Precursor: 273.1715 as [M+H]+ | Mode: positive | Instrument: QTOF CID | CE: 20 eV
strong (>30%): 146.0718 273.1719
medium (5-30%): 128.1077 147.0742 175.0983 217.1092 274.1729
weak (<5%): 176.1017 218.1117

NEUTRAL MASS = 272.1637
FORMULA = C15H20N4O
FRAGMENTS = 217.1092 C11H13N4O+; 175.0983 C9H11N4+; 146.0718 C8H8N3+
SMILES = CC1(C)CC(NCc2nncn2-c2ccccc2)CO1
NAME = 5,5-dimethyl-N-[(4-phenyl-4H-1,2,4-triazol-3-yl)methyl]oxolan-3-amine
